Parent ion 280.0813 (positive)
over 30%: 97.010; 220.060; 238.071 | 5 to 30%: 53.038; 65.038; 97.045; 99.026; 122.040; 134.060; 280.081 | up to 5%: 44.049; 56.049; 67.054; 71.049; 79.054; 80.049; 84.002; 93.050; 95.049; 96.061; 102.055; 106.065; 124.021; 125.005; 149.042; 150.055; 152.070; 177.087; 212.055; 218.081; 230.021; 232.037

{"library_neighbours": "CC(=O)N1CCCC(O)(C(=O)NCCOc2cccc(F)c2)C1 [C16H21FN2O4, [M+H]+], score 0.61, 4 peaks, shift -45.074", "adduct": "[M+H-H2O]+", "formula": "C12H16BNO5S", "fragments": "238.071 C10H13BNO3S+, 220.060 C10H11BNO2S+, 97.010 C5H5S+", "rdbe": "6", "smiles": "O=C(O)CC1CCC(NC(=O)Cc2cccs2)B(O)O1", "name": "Vaborbactam", "instrument": "Orbitrap ID-X", "collision_energy": "merged NCE 20/30/60"}
